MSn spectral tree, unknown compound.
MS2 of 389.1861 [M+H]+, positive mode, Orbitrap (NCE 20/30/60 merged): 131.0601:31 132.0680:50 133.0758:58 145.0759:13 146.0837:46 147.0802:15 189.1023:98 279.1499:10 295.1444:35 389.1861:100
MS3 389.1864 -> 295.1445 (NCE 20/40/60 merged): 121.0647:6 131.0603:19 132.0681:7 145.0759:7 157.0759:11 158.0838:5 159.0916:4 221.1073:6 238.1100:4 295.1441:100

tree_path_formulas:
C24H25N2O3+ -(C6H6O)-> C18H19N2O2+
Chemical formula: C24H24N2O3. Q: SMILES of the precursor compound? c1cc(OCC(O)Cn2c(COc3ccccc3)nc3ccccc32)ccc1C.
